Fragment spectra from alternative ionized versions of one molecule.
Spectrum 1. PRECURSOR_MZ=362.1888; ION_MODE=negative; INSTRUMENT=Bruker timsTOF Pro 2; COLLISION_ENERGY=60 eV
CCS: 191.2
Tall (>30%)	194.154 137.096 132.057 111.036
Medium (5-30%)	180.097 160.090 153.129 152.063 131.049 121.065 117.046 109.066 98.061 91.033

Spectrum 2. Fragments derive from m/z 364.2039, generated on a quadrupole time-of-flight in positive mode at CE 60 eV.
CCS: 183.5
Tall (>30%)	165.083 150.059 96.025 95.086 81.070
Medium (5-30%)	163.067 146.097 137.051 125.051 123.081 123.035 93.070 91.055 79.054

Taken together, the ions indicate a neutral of 363.1961 from 362.1888 as [M-H]-; 363.1966 from 364.2039 as [M+H]+.
Write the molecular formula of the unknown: C19H26FN3O3
Which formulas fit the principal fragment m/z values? from the [M-H]- precursor, 194.154 C12H20NO-; 137.096 C9H13O-; 132.057 C7H6N3-; 131.049 C9H7O-; 111.036 C5H4FN2-
Proposed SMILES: O=C(O)CC1(CC(=O)NC2CCN(c3ncccc3F)C2)CCCCC1
